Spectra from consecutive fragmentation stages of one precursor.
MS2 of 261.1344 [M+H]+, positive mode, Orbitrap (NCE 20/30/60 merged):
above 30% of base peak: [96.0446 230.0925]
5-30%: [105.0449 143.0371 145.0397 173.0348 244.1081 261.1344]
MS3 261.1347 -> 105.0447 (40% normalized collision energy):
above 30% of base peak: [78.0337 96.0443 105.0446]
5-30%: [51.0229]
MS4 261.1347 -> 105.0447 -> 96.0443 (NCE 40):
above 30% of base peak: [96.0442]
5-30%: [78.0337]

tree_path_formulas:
C13H17N4O2+ -(C7H12N2O2)-> C6H5N2+
Write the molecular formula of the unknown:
C13H16N4O2
Suggested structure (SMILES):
CNC(C)CNC(=O)c1cc(-c2ccccn2)no1
